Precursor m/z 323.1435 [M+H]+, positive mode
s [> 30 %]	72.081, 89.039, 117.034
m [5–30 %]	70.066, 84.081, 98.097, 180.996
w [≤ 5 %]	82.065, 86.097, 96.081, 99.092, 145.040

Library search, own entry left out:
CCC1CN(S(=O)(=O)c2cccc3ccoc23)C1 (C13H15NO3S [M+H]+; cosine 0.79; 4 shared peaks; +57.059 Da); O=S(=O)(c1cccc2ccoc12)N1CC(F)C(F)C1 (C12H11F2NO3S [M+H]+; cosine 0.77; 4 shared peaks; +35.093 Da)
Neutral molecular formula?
C16H22N2O3S
Label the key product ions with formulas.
117.034 C8H5O+; 89.039 C7H5+; 84.081 C5H10N+; 72.081 C4H10N+; 70.066 C4H8N+
Structure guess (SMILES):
CCC1CN(C)CCCN1S(=O)(=O)c1cccc2ccoc12
Which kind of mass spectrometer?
Bruker timsTOF Pro 2
Which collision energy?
60 eV
CCS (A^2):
168.2
